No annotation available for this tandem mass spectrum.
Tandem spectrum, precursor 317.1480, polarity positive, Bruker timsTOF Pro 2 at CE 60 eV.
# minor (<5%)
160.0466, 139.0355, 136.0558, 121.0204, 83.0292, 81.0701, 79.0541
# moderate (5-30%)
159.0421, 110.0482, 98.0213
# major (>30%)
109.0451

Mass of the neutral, [M+H]+ basis: 317.1480 - 1.0073 = 316.1407 Da
Mass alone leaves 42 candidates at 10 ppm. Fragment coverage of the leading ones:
C10H17FN8O3 -0.1 ppm, 100%
C15H19F3N2O2 +2.7 ppm, 100%
C15H22F2N2OS -4.3 ppm, 85%
C17H26ClFS -6.5 ppm, 88%
C14H21FN2O5 -8.6 ppm, 94%
Coverage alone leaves C15H19F3N2O2 and C10H17FN8O3 tied. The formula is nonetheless C15H19F3N2O2 (+2.7 ppm, RDBE 6).
Peak-by-peak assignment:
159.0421 C8H6F3+, loss of C7H14N2O2
136.0558 C8H7FN+, loss of C7H13F2NO2
98.0213 C2H3F3N+, loss of C13H17NO2
79.0541 C6H7+, loss of C9H13F3N2O2
With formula C15H19F3N2O2, the structure that explains the spectrum is CC1(NC(=O)NC(c2ccccc2)C(F)(F)F)CCOCC1.
